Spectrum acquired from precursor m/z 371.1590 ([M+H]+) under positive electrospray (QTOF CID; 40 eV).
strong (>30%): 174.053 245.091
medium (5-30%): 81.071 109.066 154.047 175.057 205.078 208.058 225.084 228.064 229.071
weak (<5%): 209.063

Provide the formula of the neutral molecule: C18H21F3N2O3
Groups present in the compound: amide, lactam, alcohol, benzene ring, trifluoromethyl
Proposed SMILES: O=C(CC1(O)CCCC1)NC1CCN(c2ccccc2C(F)(F)F)C1=O
Identity: 2-(1-hydroxycyclopentyl)-N-{2-oxo-1-[2-(trifluoromethyl)phenyl]pyrrolidin-3-yl}acetamide
